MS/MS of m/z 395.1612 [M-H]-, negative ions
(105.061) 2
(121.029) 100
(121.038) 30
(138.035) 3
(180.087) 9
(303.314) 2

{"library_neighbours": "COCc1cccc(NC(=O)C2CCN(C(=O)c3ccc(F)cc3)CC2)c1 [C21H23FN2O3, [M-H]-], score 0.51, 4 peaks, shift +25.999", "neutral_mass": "396.1685", "formula": "C22H24N2O5", "groups": "amide; lactam; phenol; methoxy; benzene ring", "smiles": "COc1ccc(C)cc1N1CC(C(=O)N2CCOc3cc(O)ccc3C2)CC1=O", "instrument": "Bruker timsTOF Pro 2", "collision_energy": "40 eV", "ccs": "206.6"}
